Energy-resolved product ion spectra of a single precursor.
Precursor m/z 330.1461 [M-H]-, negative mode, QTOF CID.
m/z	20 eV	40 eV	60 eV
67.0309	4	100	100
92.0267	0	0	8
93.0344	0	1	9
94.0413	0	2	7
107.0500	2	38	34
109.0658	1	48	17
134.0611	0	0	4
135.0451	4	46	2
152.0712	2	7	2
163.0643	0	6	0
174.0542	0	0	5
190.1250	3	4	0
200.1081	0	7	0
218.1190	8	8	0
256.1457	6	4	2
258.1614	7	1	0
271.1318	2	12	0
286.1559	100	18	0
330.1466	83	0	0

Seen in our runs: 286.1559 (C16H20N3O2-) tops the low-energy scan, 67.0309 (C3H3N2-) tops the high-energy scan.
Q: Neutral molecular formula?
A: C17H21N3O4
Q: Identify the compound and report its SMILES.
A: C1CN(C(=O)c2ccoc2C(C)C)CCC1n1cc(C(=O)O)cn1
